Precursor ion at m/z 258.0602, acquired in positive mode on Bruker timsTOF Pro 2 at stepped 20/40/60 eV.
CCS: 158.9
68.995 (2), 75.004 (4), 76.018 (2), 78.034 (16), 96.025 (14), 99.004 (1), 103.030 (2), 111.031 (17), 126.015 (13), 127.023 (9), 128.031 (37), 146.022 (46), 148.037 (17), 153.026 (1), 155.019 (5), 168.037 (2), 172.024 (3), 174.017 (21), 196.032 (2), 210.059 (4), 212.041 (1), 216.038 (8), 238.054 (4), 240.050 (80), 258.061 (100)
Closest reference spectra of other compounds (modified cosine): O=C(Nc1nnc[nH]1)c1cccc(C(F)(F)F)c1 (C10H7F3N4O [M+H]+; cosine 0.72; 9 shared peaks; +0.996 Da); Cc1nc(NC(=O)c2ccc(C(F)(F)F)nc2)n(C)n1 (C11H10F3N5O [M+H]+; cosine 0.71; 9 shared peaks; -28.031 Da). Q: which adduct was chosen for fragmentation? [M+H]+. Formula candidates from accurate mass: C11H10ClF2N3 (-0.8 ppm), C9H6F3N5O (+1.9 ppm), C10H11NO7 (-2.4 ppm); 22 CHNOPSFCl formulas within 10 ppm. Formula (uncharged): C9H6F3N5O. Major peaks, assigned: 240.050 C9H5F3N5+; 146.022 C6H3F3N+; 128.031 C6H4F2N+. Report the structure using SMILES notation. O=C(Nc1nnc[nH]1)c1ccc(C(F)(F)F)nc1.
